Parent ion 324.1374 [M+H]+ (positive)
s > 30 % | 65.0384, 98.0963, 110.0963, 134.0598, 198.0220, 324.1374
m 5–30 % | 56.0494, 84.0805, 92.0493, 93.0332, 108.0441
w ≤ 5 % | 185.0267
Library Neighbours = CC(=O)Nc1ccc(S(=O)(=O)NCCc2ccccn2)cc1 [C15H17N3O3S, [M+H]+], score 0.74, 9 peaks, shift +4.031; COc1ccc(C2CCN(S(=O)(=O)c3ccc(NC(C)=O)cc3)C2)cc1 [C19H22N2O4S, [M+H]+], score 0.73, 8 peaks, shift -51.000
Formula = C15H21N3O3S
Fragments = 198.0220 C8H8NO3S+; 134.0598 C8H8NO+; 110.0963 C7H12N+; 98.0963 C6H12N+; 92.0493 C6H6N+; 84.0805 C5H10N+; 65.0384 C5H5+; 56.0494 C3H6N+
Smiles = c1cc(S(=O)(=O)N2CC(N3CCCC3)C2)ccc1NC(C)=O
Instrument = Orbitrap ID-X, MSn scans merged into one pseudo-MS2
Collision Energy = merged NCE 20/30/40/60
